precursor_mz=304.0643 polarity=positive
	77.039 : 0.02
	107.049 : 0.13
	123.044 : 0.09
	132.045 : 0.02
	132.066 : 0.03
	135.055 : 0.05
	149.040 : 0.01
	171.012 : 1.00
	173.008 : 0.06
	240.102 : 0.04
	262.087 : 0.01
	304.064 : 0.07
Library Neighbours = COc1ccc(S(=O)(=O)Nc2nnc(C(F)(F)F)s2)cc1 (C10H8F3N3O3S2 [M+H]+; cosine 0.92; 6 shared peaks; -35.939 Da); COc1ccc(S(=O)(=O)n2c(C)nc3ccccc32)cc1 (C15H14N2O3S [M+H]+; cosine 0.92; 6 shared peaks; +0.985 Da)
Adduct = [M+H-NH3]+
Candidate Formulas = C15H22ClFS2 (+0.1 ppm), C15H16N2O4S (+1.5 ppm), C10H14F2N6O2S (-9.8 ppm); 78 CHNOPSFCl formulas within 10 ppm
Formula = C15H16N2O4S
Diagnostic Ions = 77.039 = phenyl
Smiles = c1(S(=O)(=O)N(C)c2ccccc2C(N)=O)ccc(OC)cc1
Name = 2-(N-methyl-4-methoxybenzenesulfonamido)benzamide
Instrument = Bruker timsTOF Pro 2
Collision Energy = 20 eV
Ccs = 160.3
